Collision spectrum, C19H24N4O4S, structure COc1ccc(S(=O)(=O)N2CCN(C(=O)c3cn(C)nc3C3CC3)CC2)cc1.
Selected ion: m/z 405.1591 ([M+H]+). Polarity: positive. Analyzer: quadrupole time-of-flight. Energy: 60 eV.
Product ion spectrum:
77.039	13	C6H5+
80.050	60	C5H6N+
92.027	4
92.050	7	C6H6N+
93.045	17	C5H5N2+
93.058	9	C6H7N+
94.066	68
104.050	9	C7H6N+
105.046	11	C6H5N2+
106.053	17	C6H6N2+
108.045	16
119.062	4	C7H7N2+
121.077	100	C7H9N2+
123.056	7	C6H7N2O+
149.072	58	C8H9N2O+
151.089	4
